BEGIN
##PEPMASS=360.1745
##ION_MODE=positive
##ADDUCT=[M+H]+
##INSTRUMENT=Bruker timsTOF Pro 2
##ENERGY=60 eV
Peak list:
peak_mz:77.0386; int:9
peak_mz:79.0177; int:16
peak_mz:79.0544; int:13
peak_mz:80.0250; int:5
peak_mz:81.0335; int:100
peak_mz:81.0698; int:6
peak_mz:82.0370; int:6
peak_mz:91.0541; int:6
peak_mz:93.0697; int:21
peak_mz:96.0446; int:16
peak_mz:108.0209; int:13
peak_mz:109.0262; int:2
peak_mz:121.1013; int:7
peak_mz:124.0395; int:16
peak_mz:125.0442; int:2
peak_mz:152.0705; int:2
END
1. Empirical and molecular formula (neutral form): C19H25N3O2S
2. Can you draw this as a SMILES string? CC(NC(=O)c1ccc(CSc2nccn2C)o1)C1CC2CCC1C2
